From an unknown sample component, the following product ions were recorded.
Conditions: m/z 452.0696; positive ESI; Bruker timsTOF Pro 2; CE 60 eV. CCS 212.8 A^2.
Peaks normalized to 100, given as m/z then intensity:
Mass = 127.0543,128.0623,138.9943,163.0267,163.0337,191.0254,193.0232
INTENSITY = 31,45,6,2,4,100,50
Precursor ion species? [M+Na]+
Best-fit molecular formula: C22H20ClNO4S
Proposed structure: O=C(c1ccccc1)N(Cc1ccc(-c2ccc(Cl)cc2)o1)C1CCS(=O)(=O)C1
Which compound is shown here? N-{[5-(4-chlorophenyl)furan-2-yl]methyl}-N-(1,1-dioxo-1lambda6-thiolan-3-yl)benzamide
